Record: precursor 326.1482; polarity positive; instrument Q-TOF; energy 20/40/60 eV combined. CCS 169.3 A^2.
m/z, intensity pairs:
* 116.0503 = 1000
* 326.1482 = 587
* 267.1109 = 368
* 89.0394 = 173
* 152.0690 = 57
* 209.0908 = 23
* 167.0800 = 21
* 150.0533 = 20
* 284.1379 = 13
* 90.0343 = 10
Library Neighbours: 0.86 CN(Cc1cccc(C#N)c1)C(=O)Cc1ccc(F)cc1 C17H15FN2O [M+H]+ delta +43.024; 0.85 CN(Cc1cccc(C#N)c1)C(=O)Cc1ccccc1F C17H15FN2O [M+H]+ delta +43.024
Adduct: [M+H]+
Neutral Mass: 325.1402
Formula: C16H18F3N3O
Fragments: 267.1109 C14H14F3N2+, 152.0690 C6H9F3N+
Smiles: c1cc(C#N)cc(CN2CC(NC(C)=O)CCC2C(F)(F)F)c1
